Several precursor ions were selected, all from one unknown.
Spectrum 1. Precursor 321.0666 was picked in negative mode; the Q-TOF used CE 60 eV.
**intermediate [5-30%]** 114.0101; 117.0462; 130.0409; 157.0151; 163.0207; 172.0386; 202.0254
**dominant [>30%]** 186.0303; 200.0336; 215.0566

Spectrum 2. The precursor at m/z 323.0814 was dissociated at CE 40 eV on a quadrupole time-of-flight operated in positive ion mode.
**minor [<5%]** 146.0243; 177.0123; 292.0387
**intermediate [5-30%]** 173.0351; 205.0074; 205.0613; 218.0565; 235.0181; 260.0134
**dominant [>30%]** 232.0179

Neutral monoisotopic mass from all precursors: 322.0739 from 321.0666 as [M-H]-, 322.0741 from 323.0814 as [M+H]+.
1. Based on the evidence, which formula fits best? C13H14N4O4S
2. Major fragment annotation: from the [M+H]+ precursor, 260.0134 C11H6N3O3S+; 235.0181 C10H7N2O3S+; 232.0179 C10H6N3O2S+; 218.0565 C10H8N3O3+; 205.0074 C9H5N2O2S+
3. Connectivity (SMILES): CNC(=O)CSc1nc2nc(C)cc(C(=O)OC)c2c(=O)[nH]1
